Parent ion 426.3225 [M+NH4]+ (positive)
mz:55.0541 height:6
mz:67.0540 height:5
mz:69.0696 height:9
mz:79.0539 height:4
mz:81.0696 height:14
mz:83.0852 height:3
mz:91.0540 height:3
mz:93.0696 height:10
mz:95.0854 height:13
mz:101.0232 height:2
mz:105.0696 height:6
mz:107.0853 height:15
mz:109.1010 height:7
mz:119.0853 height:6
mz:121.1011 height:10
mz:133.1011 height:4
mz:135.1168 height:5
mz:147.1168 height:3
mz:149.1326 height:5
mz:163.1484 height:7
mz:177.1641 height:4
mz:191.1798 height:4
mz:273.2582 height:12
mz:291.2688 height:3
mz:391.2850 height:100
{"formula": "C24H40O5", "precursor_ion": "C24H44NO5+", "class": "Diterpenoids", "smiles": "C(=O)(O)CCC(=O)OCCC(C)CCC1C(=C)CCC2C(C)(C)C(O)CCC12C", "name": "4-((5-(6-Hydroxy-5,5,8a-trimethyl-2-methylenedecahydro-1-naphthalenyl)-3-methylpentyl)oxy)-4-oxobutanoic acid", "instrument": "Orbitrap ID-X", "collision_energy": "merged NCE 15/20/60"}
